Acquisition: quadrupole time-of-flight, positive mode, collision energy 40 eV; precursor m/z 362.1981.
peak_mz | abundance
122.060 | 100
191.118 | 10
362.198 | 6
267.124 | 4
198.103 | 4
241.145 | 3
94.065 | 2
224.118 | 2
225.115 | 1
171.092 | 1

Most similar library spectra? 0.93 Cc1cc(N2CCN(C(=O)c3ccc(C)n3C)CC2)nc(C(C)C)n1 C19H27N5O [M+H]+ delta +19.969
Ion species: [M+H]+
Neutral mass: 361.1903
What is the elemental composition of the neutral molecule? C21H23N5O
Output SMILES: Cc1ccc(C(=O)N2CCN(c3ccnc(-c4ccccc4)n3)CC2)n1C
